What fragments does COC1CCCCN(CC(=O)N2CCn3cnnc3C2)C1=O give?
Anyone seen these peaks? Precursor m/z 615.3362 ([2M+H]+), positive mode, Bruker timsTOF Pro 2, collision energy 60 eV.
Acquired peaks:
96.0812  4.8
98.0970  25.1
125.0828  11.4
128.1075  100.0
156.1023  91.5
184.0973  97.6
248.1509  6.3
290.1623  3.5
308.1723  12.0
Collision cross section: 233.4
